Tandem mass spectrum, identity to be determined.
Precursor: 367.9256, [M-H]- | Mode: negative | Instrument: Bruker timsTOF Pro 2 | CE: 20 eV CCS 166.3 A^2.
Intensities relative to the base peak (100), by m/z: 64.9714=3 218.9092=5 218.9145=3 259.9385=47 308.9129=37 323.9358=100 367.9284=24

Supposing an [M-H]- ion, M works out to 367.9256 + 1.0073 = 368.9329 Da.
Allowing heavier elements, C10H12BrNO5S2 fits at -3.1 ppm (RDBE 5).
Major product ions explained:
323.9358 C9H11BrNO3S2-, loss of carbon dioxide (CO2)
308.9129 C8H8BrNO3S2-, loss of C2H3O2
259.9385 C8H7BrNO2S-, loss of C2H4O3S
Pretty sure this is O=C(O)c1cc(Br)cc(S(=O)(=O)NCCS(C)=O)c1 - formula checks out as C10H12BrNO5S2.
